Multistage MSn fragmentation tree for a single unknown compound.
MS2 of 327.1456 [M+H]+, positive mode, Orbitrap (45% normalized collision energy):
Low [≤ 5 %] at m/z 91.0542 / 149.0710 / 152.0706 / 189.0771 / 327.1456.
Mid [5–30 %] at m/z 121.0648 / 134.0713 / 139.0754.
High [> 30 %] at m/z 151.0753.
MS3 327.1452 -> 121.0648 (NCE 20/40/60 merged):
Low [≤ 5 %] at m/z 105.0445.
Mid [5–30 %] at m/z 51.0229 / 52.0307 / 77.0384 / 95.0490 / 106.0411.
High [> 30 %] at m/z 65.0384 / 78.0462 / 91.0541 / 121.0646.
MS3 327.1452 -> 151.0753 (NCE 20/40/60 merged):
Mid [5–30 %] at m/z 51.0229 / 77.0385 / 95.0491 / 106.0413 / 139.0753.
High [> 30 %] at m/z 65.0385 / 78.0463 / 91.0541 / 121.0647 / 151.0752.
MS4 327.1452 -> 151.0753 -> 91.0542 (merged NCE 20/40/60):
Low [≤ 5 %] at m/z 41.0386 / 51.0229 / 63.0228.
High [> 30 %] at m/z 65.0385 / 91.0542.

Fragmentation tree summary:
C17H19N4O3+ -(C9H10N4O2)-> C8H9O+
C17H19N4O3+ -(C8H8N4O)-> C9H11O2+ -(C2H4O2)-> C7H7+
1. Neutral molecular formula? C17H18N4O3
2. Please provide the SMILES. COc1ccc(CNC(=O)c2ccc3nc(C)cn3n2)c(OC)c1
3. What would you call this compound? N-[(2,4-dimethoxyphenyl)methyl]-2-methylimidazo[1,2-b]pyridazine-6-carboxamide
